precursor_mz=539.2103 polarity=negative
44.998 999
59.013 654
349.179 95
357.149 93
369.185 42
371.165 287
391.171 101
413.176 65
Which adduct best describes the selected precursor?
[M+HCOO]-
Mass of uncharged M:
494.2116
Candidate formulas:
C17H35ClN10OS2 (-0.9 ppm), C26H32F2O7 (+1.0 ppm), C19H38ClF3N4OS2 (-1.4 ppm), C26H36Cl2F4 (-1.9 ppm), C19H29F3N6O6 (+4.1 ppm); 149 CHNOPSFCl formulas within 5 ppm
Which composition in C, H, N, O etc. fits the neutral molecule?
C26H32F2O7
What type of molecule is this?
Pregnane steroids
Functional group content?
ester; ketone; alcohol; steroid-type tetracycle
Annotated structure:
CC(=O)OCC(=O)C1(OC(C)=O)C(C)CC2C3CC(F)C4=CC(=O)C=CC4(C)C3(F)C(O)CC21C
Substance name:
Diflorasone diacetate
Instrument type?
Orbitrap ID-X
Energy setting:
NCE 30%
